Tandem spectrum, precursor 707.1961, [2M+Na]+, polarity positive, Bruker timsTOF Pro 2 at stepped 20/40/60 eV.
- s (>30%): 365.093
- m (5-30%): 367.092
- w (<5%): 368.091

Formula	C18H18N2O3S
